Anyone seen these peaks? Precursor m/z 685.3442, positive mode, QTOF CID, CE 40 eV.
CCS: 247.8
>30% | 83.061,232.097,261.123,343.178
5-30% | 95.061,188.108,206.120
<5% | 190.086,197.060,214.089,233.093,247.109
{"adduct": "[2M+H]+", "neutral_mass": "342.1692", "formula": "C18H22N4O3", "fragments": "343.178 C18H23N4O3+; 261.123 C14H17N2O3+; 232.097 C13H14NO3+; 188.108 C12H14NO+; 95.061 C5H7N2+; 83.061 C4H7N2+", "smiles": "C(=O)(NCc1cnn(C)c1)N1CCC(c2ccccc2C(=O)O)CC1"}
